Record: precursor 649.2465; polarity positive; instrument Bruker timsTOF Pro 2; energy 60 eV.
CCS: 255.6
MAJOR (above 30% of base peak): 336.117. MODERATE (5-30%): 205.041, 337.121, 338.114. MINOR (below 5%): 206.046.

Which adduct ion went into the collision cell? [2M+Na]+. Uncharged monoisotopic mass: 313.1283. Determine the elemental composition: C14H23N3OS2. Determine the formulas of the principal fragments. 336.117 C14H23N3NaOS2+, 205.041 C8H10N2NaOS+. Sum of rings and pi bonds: 5. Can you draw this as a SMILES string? CCc1cnc(C(C)NC(=O)N2CCSC(C)(C)C2)s1.
